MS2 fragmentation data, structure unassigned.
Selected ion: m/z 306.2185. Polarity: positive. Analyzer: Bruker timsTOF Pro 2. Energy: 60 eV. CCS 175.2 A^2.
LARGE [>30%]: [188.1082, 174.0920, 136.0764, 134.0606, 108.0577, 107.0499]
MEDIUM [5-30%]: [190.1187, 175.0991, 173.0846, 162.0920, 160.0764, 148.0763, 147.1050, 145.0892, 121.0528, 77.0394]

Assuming [M+H]+, what neutral mass results? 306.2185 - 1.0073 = 305.2112 Da.
There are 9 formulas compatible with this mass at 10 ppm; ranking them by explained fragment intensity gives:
C17H27N3O2 +2.9 ppm, 95%
C12H28ClN7 +5.7 ppm, 78%
C10H24FN9O +8.0 ppm, 36%
C12H25F2N7 -8.9 ppm, 14%
Top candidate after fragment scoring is C17H27N3O2 at +2.9 ppm with RDBE 6.
Candidate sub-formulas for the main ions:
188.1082 C12H14NO+, loss of C5H14N2O
175.0991 C11H13NO+, loss of C6H15N2O
174.0920 C11H12NO+, loss of C6H16N2O
162.0920 C10H12NO+, loss of C7H16N2O
160.0764 C10H10NO+, loss of C7H18N2O
136.0764 C8H10NO+, loss of C9H18N2O
134.0606 C8H8NO+, loss of C9H20N2O
107.0499 C7H7O+, loss of C10H21N3O
77.0394 C6H5+, loss of C11H23N3O2; phenyl
Our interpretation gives 3-(butan-2-yl)-1-{[1-(3-methoxyphenyl)pyrrolidin-3-yl]methyl}urea (C17H27N3O2): CCC(C)NC(=O)NCC1CCN(c2cccc(OC)c2)C1
